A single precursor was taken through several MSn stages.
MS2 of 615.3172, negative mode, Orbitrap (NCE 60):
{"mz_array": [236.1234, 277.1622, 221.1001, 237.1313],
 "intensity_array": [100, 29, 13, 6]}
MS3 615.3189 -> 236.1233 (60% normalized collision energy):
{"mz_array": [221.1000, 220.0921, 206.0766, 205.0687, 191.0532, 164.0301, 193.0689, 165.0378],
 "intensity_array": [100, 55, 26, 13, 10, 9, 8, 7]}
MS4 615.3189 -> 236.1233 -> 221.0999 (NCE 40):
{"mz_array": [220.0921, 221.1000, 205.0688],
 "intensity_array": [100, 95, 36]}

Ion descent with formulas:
C35H51O5S2- -(C21H31O4S)-> C14H20OS- -(CH3)-> C13H17OS-
{"adduct": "[M-H]-", "formula": "C35H52O5S2", "class": "Benzenoids > Phenol esters", "smiles": "CC(C)(Sc1cc(C(C)(C)C)c(O)c(C(C)(C)C)c1)Sc1cc(C(C)(C)C)c(OC(=O)CCC(=O)O)c(C(C)(C)C)c1", "name": "Succinobucol"}
